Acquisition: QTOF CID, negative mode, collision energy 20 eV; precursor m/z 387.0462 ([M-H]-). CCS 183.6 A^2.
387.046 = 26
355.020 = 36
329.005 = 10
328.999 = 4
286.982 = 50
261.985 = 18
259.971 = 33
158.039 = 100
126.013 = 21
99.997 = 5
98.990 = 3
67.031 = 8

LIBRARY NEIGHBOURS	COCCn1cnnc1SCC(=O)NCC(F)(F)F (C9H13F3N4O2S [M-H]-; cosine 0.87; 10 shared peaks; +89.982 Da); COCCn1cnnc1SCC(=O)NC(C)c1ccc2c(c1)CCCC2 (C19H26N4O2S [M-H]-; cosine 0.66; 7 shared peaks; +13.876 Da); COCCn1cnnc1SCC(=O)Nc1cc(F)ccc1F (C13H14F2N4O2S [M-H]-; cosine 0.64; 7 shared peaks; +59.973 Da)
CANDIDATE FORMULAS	C15H18Cl2N4O2S (+1.9 ppm), C10H10ClFN10O4 (-6.3 ppm), C10H20ClF3N2O4S2 (+7.6 ppm); 222 CHNOPSFCl formulas within 10 ppm
FORMULA	C15H18Cl2N4O2S
RDBE	8
GROUPS	amide; methoxy; thioether; benzene ring; aryl chloride
NAME	N-[1-(2,4-dichlorophenyl)ethyl]-2-{[4-(2-methoxyethyl)-4H-1,2,4-triazol-3-yl]sulfanyl}acetamide
SMILES	COCCn1cnnc1SCC(=O)NC(C)c1ccc(Cl)cc1Cl
